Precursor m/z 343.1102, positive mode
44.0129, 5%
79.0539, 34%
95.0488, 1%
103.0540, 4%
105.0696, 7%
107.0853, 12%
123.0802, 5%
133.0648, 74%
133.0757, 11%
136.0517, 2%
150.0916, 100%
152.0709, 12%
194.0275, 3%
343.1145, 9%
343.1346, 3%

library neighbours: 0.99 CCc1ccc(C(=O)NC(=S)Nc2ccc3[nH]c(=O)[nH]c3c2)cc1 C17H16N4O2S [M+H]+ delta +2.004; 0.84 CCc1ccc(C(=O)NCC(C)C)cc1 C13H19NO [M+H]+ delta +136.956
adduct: [M+H]+
neutral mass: 342.1038
formula: C18H18N2O3S
fragments: 152.0709 C8H10NO2+; 150.0916 C9H12NO+; 133.0648 C9H9O+; 107.0853 C8H11+; 105.0696 C8H9+; 103.0540 C8H7+; 79.0539 C6H7+; 44.0129 CH2NO+
smiles: c1(C(=O)NC(=S)Nc2ccc3c(c2)OCCO3)ccc(CC)cc1
instrument: Orbitrap ID-X
collision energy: merged NCE 20/30/60
